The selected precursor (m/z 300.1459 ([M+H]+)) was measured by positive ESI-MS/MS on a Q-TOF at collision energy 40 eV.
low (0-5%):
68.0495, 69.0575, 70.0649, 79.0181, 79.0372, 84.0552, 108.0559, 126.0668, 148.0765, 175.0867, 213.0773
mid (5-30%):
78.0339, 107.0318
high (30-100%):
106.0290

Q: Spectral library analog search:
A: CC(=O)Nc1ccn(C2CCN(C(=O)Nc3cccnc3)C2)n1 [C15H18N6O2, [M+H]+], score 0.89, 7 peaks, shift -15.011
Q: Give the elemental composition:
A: C15H17N5O2
Q: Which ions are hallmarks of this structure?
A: 70.0649 = pyrrolinium (proline/pyrrolidine immonium)
Q: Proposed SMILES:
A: c1(NC(C)=O)ccn(C2CCN(Cc3ccc(C#N)o3)C2)n1
